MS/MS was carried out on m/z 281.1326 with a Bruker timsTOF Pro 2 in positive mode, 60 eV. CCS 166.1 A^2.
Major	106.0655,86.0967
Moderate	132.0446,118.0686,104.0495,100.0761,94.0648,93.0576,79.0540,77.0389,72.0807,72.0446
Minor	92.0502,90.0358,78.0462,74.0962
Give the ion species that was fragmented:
[M+H]+
Composition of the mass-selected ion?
C14H21N2O2S+
Note: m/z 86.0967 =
C5H12N+
Determine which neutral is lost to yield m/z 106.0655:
C7H13NO2S
Do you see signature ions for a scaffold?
77.0389 = phenyl
Provide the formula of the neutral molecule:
C14H20N2O2S
Index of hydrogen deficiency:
6
Structural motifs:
amide, thioether, benzene ring
Structure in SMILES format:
CCN(CC)C(=O)CSCC(=O)Nc1ccccc1
